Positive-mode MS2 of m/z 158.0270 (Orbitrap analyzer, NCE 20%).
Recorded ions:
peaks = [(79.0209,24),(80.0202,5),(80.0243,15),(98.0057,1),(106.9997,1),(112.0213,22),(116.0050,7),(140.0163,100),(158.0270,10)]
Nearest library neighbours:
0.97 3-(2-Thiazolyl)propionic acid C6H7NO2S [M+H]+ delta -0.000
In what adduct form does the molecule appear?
[M+H]+
So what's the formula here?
C6H7NO2S
Any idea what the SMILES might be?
O=C(O)CCc1cscn1
